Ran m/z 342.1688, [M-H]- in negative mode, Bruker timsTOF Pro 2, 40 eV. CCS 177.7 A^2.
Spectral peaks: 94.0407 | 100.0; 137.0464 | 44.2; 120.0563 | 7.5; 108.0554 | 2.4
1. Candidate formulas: C16H21N7O2 (+1.2 ppm), C15H25N3O6 (+5.1 ppm), C18H30ClNOS (+7.0 ppm), C14H31Cl2N3O2 (-9.5 ppm); 40 CHNOPSFCl formulas within 10 ppm
2. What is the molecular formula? C16H21N7O2
3. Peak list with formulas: 137.0464 C5H5N4O-, 120.0563 C6H6N3-, 94.0407 C4H4N3-
4. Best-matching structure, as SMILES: Cc1nn(C)c(C)c1C1C(Nc2cncc(C(N)=O)n2)CC(=O)N1C
